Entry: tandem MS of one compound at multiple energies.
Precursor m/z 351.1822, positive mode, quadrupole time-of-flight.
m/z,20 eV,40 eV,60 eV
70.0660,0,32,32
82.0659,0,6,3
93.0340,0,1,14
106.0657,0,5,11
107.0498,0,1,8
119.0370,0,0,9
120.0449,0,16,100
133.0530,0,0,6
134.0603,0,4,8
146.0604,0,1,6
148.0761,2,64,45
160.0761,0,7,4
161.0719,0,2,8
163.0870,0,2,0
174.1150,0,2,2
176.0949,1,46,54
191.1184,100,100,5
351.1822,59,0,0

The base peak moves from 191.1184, C11H15N2O+, at the lowest energy to 120.0449, C7H6NO+, at the highest.
Ion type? [M+H]+. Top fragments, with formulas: 191.1184 C11H15N2O+, 176.0949 C10H12N2O+, 148.0761 C9H10NO+, 120.0449 C7H6NO+, 106.0657 C7H8N+, 93.0340 C6H5O+, 70.0660 C4H8N+. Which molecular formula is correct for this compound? C20H22N4O2. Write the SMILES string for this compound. Cn1c(CN2CCN(c3ccccc3O)CC2)nc2ccccc2c1=O.
